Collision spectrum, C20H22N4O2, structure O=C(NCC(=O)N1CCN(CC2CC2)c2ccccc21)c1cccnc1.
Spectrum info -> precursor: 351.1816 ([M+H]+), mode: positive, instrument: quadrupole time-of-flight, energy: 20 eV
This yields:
134.085 : 7
135.056 : 8
135.092 : 8
147.093 : 17
163.051 : 10
189.103 : 4
189.139 : 100
351.183 : 6
Collision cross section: 181.5
